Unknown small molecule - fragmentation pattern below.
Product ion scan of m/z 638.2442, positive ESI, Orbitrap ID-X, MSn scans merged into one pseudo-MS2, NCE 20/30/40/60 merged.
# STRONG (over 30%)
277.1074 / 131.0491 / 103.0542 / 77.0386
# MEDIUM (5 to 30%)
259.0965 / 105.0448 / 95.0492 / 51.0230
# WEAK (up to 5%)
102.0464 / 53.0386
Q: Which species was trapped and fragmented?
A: [M+NH4]+
Q: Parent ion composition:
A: C30H40NO14+
Q: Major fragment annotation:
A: 277.1074 C15H17O5+; 131.0491 C9H7O+; 103.0542 C8H7+; 95.0492 C6H7O+; 77.0386 C6H5+
Q: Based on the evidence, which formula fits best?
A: C30H36O14
Q: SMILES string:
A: CC1=CC(=O)C2(OC3OC(C)C(O)C(O)C3OC(=O)C=Cc3ccccc3)C=COC(OC3OC(CO)C(O)C(O)C3O)C12
